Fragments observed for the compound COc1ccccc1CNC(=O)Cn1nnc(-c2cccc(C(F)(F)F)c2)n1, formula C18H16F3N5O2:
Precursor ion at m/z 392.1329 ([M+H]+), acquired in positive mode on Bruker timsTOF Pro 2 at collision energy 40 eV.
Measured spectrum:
over 30%: 91.054 [C7H7+] 121.065 [C8H9O+]
5 to 30%: 93.070 [C7H9+]
CCS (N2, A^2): 193.3
